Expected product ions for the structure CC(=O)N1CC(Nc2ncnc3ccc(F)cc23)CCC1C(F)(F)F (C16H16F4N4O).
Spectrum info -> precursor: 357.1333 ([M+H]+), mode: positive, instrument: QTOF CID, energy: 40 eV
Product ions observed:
(132.0623,3)
(152.0687,100)
(164.0623,32)
(194.0789,12)
(315.1221,3)
(357.1328,5)
